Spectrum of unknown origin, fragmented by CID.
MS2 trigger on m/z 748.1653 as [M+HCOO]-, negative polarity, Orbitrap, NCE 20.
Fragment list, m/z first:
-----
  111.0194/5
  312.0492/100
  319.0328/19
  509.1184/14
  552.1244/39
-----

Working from [M+HCOO]-: M = 748.1653 - 44.9982 = 703.1671 Da.
My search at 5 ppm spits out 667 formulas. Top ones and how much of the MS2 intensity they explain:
C28H31ClN9O9P 0.0 ppm, 100%
C47H21F4N3 -0.1 ppm, 100%
C29H31Cl2N9O8 -0.2 ppm, 100%
C25H34N7O13PS -0.3 ppm, 100%
Coverage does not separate C25H34N7O13PS from C47H21F4N3; the formula is C25H34N7O13PS (-0.3 ppm, RDBE 13).
Fragment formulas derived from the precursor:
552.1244 C20H23N7O10P-, loss of C6H12O5S
111.0194 C4H3N2O2-, loss of C22H32N5O13PS
Fragmentation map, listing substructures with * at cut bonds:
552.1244 *P(=O)(OCC1OC(n2cnc3c(N)ncnc32)CC1O)OC1C(CO)OC(n2ccc(=O)[nH]c2=O)C1OC
111.0194 *n1ccc(=O)[nH]c1=O
The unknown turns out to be Inarigivir soproxil; its formula is C25H34N7O13PS and its SMILES is COC1C(OP(=O)(OCC2OC(n3cnc4c(N)ncnc43)CC2O)SCOC(=O)OC(C)C)C(CO)OC1n1ccc(=O)[nH]c1=O.
